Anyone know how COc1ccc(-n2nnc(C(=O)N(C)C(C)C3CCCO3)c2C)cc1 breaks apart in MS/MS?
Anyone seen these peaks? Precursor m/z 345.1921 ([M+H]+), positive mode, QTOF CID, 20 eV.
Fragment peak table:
	[97.065,3%]
	[99.081,25%]
	[112.113,4%]
	[128.107,11%]
	[130.123,10%]
	[147.068,2%]
	[148.076,4%]
	[156.102,7%]
	[162.092,9%]
	[176.108,21%]
	[188.071,39%]
	[190.087,17%]
	[190.111,10%]
	[219.114,6%]
	[247.120,19%]
	[260.164,4%]
	[289.191,4%]
	[317.187,28%]
	[345.193,100%]
Collision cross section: 185.4
